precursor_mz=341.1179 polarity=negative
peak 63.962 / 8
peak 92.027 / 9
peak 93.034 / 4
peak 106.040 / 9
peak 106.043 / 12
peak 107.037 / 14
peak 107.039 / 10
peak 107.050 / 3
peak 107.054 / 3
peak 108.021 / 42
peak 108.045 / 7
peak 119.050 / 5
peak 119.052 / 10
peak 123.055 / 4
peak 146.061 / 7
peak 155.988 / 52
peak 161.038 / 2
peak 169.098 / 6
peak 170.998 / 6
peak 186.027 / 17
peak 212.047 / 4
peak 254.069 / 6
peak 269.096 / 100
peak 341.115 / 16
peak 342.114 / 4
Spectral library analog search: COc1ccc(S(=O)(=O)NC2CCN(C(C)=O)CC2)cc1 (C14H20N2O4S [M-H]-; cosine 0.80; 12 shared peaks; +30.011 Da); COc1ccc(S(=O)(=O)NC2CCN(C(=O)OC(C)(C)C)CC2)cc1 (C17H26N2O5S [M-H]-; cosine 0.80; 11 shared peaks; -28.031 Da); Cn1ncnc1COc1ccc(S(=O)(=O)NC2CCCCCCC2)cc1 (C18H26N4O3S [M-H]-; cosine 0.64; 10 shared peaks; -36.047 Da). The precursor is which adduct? [M-H]-. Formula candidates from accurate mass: C15H22N2O5S (+0.7 ppm), C12H20F2N2O7 (+3.9 ppm), C13H16F6N4 (-8.0 ppm); 74 CHNOPSFCl formulas within 10 ppm. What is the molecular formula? C15H22N2O5S. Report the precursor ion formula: C15H21N2O5S-. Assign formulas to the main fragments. 269.096 C12H17N2O3S-, 155.988 C6H4O3S-, 108.021 C6H4O2-. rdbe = 6. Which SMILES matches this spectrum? CCOC(=O)N1CCC(NS(=O)(=O)c2ccc(OC)cc2)CC1. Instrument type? Bruker timsTOF Pro 2. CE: 40 eV. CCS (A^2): 186.8.
